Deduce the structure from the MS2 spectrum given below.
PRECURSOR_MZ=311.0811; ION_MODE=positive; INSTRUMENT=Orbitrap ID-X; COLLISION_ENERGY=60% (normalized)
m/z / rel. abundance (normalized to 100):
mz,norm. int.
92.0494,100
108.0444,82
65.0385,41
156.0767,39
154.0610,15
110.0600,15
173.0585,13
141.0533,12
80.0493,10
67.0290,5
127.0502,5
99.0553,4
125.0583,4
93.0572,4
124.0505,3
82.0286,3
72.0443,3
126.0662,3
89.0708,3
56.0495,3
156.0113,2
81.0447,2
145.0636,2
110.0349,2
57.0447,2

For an [M+H]+ ion, the uncharged species has mass 311.0811 - 1.0073 = 310.0738 Da.
Elemental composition C12H14N4O4S (+0.8 ppm, RDBE 8), picked from 34 formulas within 5 ppm.
Product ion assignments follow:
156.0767 C6H10N3O2+, loss of C6H5NO2S
154.0610 C6H8N3O2+, loss of C6H7NO2S
141.0533 C5H7N3O2+, loss of C7H8NO2S
127.0502 C5H7N2O2+, loss of C7H8N2O2S
92.0494 C6H6N+, loss of C6H9N3O4S
Candidate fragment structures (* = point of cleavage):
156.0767 *Nc1cc(OC)nc(OC)n1
154.0610 *Nc1cc(OC)nc(OC)n1
92.0494 *c1ccc(N)cc1
The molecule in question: sulfadimethoxine (C12H14N4O4S), SMILES COc1cc(NS(=O)(=O)c2ccc(N)cc2)nc(OC)n1.
So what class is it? Benzenesulfonamides
